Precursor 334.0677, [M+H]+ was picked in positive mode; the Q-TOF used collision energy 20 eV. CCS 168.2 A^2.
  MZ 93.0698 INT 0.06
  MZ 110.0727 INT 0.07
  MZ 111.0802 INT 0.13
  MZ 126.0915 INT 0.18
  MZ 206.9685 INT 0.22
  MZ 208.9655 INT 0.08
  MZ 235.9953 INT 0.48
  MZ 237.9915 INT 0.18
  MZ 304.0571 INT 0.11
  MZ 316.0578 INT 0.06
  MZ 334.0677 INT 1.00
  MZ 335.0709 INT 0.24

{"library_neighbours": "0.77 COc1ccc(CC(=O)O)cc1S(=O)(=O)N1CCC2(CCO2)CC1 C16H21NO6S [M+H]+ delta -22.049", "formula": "C14H17ClFNO3S", "fragments": "304.0571 C13H16ClFNO2S+; 235.9953 C8H8ClFNO2S+; 206.9685 C7H5ClFO2S+; 126.0915 C7H12NO+; 111.0802 C7H11O+", "smiles": "Cc1cc(S(=O)(=O)N2CCC3(CCOC3)C2)c(Cl)cc1F"}
